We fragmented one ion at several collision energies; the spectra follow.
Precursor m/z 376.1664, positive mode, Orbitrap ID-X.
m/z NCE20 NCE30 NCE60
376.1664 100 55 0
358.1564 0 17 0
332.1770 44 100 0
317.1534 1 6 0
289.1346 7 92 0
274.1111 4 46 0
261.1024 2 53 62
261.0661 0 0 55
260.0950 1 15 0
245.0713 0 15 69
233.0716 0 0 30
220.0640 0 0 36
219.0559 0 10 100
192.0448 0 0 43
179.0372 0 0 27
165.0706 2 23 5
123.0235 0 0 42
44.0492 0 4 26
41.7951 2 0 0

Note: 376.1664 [C19H23FN3O4+] is the top peak at low CE, replaced by 219.0559 [C11H8FN2O2+] once the energy is high.
{"adduct": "[M+H]+", "fragments": "358.1564 C19H21FN3O3+; 332.1770 C18H23FN3O2+; 289.1346 C16H18FN2O2+; 274.1111 C15H15FN2O2+; 260.0950 C14H13FN2O2+; 233.0716 C12H10FN2O2+; 220.0640 C11H9FN2O2+; 219.0559 C11H8FN2O2+", "formula": "C19H22FN3O4", "class": "Quinolines and derivatives / Quinoline carboxylic acids", "name": "Gatifloxacin", "smiles": "COc1c(N2CCNC(C)C2)c(F)cc2c(=O)c(C(=O)O)cn(C3CC3)c12"}
